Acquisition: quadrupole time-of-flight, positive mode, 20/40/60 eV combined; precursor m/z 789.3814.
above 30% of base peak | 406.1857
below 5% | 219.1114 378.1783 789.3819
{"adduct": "[2M+Na]+", "formula": "C20H25N5O3", "groups": "amide, benzene ring, piperidine, morpholine", "smiles": "C1CCC(C(=O)N2CCOCC2)CN1C(=O)c1cn(Cc2ccccc2)nn1"}
